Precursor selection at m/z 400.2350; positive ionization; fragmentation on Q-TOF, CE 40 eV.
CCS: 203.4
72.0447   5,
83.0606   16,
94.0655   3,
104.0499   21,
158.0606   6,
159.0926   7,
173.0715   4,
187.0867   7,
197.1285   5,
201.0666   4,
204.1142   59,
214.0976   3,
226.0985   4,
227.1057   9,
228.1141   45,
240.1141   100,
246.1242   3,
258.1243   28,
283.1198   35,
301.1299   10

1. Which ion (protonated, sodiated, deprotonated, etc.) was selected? [M+H]+
2. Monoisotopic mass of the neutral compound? 399.2270
3. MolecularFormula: C21H29N5O3
4. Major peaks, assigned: 283.1198 C15H15N4O2+; 258.1243 C14H16N3O2+; 240.1141 C14H14N3O+; 228.1141 C13H14N3O+; 204.1142 C11H14N3O+
5. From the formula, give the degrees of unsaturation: 10
6. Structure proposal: c1(-n2c(=O)c(NC(=O)CCNC(=O)NC3CCCCC3)c(C)n2C)ccccc1
